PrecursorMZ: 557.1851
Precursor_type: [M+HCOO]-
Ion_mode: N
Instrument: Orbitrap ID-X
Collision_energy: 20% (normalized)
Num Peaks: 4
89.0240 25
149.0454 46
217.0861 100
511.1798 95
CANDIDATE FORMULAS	C27H33ClF3O2P (+2.0 ppm), C23H34Cl2N6OS (-4.5 ppm), C22H22F2N10O3 (+4.8 ppm), C24H32O12 (-4.8 ppm); 207 CHNOPSFCl formulas within 5 ppm
FORMULA	C24H32O12
PRECURSOR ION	C25H33O14-
FRAGMENTS	511.1798 C24H31O12-, 217.0861 C13H13O3-, 149.0454 C5H9O5-, 89.0240 C3H5O3-
CLASS	Carbohydrates and carbohydrate conjugates
SMILES	C=C(COC1OC(COC2OCC(O)(CO)C2O)C(O)C(O)C1O)C1Cc2cc(C(C)=O)ccc2O1
